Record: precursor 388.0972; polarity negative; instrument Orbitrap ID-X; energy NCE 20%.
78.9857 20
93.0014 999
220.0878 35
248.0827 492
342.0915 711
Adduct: [M+HCOO]-
Formula: C17H17N3O3S
Smiles: c1cc(-n2cnc3ccccc32)ccc1CNC(=O)CS(C)(=O)=O
